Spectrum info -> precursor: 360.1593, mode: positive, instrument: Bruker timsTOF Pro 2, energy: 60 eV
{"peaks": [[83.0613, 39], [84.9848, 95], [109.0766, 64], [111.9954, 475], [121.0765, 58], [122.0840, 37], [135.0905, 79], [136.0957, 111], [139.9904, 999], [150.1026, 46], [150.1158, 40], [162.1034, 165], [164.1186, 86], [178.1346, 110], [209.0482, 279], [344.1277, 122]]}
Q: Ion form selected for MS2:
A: [M+H]+
Q: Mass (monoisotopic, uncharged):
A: 359.1513
Q: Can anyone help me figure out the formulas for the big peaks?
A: 344.1277 C17H19ClN5O+; 209.0482 C10H10ClN2O+; 178.1346 C10H16N3+; 164.1186 C9H14N3+; 162.1034 C9H12N3+; 139.9904 C6H3ClNO+; 135.0905 C8H11N2+; 111.9954 C5H3ClN+
Q: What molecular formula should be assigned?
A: C18H22ClN5O
Q: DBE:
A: 10
Q: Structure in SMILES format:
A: Cc1cc(N2CCN(C(=O)c3ccncc3Cl)CC2)nc(C(C)C)n1
